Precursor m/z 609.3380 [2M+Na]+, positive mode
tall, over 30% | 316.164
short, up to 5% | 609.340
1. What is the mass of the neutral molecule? 293.1739
2. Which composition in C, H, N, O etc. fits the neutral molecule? C15H23N3O3
3. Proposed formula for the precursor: C30H46N6NaO6+
4. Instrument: Bruker timsTOF Pro 2
5. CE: 20 eV
6. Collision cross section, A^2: 256.1
